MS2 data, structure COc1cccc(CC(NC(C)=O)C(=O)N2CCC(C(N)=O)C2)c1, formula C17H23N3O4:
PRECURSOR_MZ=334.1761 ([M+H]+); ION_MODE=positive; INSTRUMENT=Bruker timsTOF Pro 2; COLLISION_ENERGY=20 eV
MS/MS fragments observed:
| m/z | rel. int. | ion |
|---|---|---|
| 86.061 | 5 | C4H8NO+ |
| 98.063 | 5 | C5H8NO+ |
| 115.089 | 100 | C5H11N2O+ |
| 150.091 | 11 |  |
| 151.095 | 6 |  |
| 165.094 | 6 | C10H13O2+ |
| 178.083 | 6 |  |
| 178.085 | 3 |  |
| 179.087 | 3 |  |
| 192.101 | 4 |  |
